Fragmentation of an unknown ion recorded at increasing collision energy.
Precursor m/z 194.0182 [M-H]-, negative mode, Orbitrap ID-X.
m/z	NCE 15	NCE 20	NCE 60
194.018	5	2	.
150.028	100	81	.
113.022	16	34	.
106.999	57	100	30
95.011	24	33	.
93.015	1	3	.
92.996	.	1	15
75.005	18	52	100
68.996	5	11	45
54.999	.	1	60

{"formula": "C5H4F3N3O2", "smiles": "Cn1nnc(C(=O)O)c1C(F)(F)F"}
